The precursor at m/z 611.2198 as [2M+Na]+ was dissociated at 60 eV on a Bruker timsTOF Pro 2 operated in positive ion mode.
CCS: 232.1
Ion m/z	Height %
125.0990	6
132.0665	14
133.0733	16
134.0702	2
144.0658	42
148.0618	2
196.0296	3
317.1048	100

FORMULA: C13H18N4O2S
FRAGMENTS: 133.0733 C6H10N2Na+
SMILES: CCn1cc(S(=O)(=O)N(C)c2cccc(C)n2)nc1C
